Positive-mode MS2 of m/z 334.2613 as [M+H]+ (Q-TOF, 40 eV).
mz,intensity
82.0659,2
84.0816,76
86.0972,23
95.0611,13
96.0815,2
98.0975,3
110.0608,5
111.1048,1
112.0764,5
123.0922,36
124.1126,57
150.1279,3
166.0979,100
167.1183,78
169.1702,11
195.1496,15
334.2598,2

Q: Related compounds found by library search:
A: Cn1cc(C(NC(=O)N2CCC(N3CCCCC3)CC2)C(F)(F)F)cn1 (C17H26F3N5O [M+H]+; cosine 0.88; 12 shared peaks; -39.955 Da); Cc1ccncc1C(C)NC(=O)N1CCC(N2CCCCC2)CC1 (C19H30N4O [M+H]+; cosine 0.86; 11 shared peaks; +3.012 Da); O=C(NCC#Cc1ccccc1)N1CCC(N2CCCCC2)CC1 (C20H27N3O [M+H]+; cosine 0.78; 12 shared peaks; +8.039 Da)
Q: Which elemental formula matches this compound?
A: C18H31N5O
Q: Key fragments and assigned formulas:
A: 195.1496 C11H19N2O+; 167.1183 C9H15N2O+; 166.0979 C8H12N3O+; 124.1126 C8H14N+; 123.0922 C7H11N2+; 95.0611 C5H7N2+; 86.0972 C5H12N+; 84.0816 C5H10N+
Q: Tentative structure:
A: CC(Cc1cnn(C)c1)NC(=O)N1CCC(N2CCCCC2)CC1
Q: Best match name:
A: N-[1-(1-methyl-1H-pyrazol-4-yl)propan-2-yl]-[1,4'-bipiperidine]-1'-carboxamide
